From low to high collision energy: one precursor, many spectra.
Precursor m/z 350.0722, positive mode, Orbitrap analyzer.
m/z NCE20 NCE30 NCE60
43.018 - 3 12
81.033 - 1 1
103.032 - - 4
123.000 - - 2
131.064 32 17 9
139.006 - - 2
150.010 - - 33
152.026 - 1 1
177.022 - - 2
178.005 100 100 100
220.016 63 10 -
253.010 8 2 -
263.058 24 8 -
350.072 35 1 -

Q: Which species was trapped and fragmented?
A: [M+H]+
Q: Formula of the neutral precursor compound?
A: C16H16ClN3O2S
Q: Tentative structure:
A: CCSC1=NCCN1C(=O)c1c(-c2ccccc2Cl)noc1C
